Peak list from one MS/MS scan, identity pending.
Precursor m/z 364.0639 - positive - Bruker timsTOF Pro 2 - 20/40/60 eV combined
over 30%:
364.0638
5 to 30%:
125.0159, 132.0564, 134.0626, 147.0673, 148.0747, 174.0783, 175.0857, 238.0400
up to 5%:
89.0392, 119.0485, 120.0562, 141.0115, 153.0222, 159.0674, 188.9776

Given [M+H]+, one obtains M = 364.0639 - 1.0073 = 363.0566 Da.
127 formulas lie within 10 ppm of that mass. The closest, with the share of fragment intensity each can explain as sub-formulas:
C13H13N7O2S2 -1.6 ppm, 100%
C12H17N3O6S2 +2.1 ppm, 100%
C15H14ClN5O2S +2.6 ppm, 100%
Explained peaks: C15H14ClN5O2S ties C13H13N7O2S2. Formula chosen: C15H14ClN5O2S (+2.6 ppm, RDBE 11).
Can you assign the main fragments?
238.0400 C8H8N5O2S+, loss of C7H7Cl
188.9776 C7H6ClO2S+, loss of C8H9N5
174.0783 C8H8N5+, loss of C7H7ClO2S
159.0674 C8H7N4+, loss of C7H8ClNO2S
147.0673 C7H7N4+, loss of C8H8ClNO2S
125.0159 C7H6Cl+, loss of C8H9N5O2S; chlorobenzyl
89.0392 C7H5+, loss of C8H10ClN5O2S
Likely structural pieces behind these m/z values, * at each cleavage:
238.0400 *S(=O)(=O)Nc1nccc(-c2cnn(C)c2)n1
188.9776 *S(=O)(=O)c1ccc(C)cc1Cl
174.0783 *Nc1nccc(-c2cnn(C)c2)n1
159.0674 *c1nccc(-c2cnn(C)c2)n1
Identity: 2-chloro-4-methyl-N-[4-(1-methyl-1H-pyrazol-4-yl)pyrimidin-2-yl]benzene-1-sulfonamide, C15H14ClN5O2S, structure Cc1ccc(S(=O)(=O)Nc2nccc(-c3cnn(C)c3)n2)c(Cl)c1.
